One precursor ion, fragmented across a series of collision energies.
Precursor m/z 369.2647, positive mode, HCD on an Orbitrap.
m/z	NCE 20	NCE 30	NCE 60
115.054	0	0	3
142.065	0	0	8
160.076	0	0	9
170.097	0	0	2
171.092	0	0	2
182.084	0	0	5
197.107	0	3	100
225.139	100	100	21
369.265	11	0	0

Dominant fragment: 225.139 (C15H17N2+) at low energy, 197.107 (C13H13N2+) at high energy.
1. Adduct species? [M+H]+
2. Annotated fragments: 225.139 C15H17N2+, 197.107 C13H13N2+
3. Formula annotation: C22H32N4O
4. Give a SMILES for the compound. OC(CNCc1cc2ccccc2nc1N1CCCCC1)CN1CCCC1
